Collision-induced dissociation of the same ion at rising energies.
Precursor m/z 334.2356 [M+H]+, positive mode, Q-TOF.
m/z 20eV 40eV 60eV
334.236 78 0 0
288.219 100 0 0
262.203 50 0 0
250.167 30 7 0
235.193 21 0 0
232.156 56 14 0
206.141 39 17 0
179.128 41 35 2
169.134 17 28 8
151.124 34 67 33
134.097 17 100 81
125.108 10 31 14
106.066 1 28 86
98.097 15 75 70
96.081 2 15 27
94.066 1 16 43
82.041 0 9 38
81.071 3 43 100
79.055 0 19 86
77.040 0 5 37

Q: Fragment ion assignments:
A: 235.193 C13H23N4+, 179.128 C9H15N4+, 98.097 C6H12N+, 96.081 C6H10N+, 94.066 C6H8N+, 82.041 C3H4N3+, 81.071 C6H9+, 79.055 C6H7+
Q: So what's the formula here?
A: C16H27N7O
Q: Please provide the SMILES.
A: CC(C)(C)n1cc(CNC2CCCCC2n2cc(CO)nn2)nn1
